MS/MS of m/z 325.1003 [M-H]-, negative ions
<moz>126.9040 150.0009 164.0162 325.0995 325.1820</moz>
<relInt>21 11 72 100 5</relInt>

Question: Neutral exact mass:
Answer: 326.1089
Question: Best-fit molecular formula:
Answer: C18H18N2O2S
Question: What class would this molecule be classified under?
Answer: Organoheterocyclic compounds / Thienopyridines
Question: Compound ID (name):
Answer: 2-{4-OXO-4H,5H-THIENO[3,2-C]PYRIDIN-5-YL}-N-[3-(PROPAN-2-YL)PHENYL]ACETAMIDE
Question: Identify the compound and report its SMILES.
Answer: CC(C)c1cccc(NC(=O)Cn2ccc3sccc3c2=O)c1
Question: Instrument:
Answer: Orbitrap ID-X
Question: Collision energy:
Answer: NCE 20%
